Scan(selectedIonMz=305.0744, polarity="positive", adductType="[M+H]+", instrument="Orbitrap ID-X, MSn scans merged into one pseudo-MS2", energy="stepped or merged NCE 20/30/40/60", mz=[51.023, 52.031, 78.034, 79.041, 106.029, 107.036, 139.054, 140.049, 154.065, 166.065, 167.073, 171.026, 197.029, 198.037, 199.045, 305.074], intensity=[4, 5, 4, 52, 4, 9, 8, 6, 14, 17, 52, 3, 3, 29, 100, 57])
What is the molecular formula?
C18H12N2OS
Structure, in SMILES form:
O=C(c1ccncc1)N1c2ccccc2Sc2ccccc21
